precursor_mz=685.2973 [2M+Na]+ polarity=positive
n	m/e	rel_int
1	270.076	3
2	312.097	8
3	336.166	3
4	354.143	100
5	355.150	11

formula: C17H21N3O4
fragments: 354.143 C17H21N3NaO4+
smiles: CC(C)c1noc(CCC(=O)Nc2ccc(C(C)C(=O)O)cc2)n1
instrument: Bruker timsTOF Pro 2
collision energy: 60 eV
ccs: 242.4
